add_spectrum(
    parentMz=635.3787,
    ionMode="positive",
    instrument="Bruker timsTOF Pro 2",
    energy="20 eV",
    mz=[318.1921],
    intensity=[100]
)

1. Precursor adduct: [2M+H]+
2. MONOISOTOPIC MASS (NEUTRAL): 317.1852
3. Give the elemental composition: C16H23N5O2
4. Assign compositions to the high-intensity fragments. 318.1921 C16H24N5O2+
